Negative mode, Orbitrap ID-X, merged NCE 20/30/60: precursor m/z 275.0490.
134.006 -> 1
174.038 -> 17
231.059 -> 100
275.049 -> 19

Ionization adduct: [M-H]-. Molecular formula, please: C13H12N2O3S. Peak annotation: 231.059 C12H11N2OS-, 174.038 C10H8NS-. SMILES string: CNC(=O)c1sc(-c2cccc(C(=O)O)c2)nc1C.
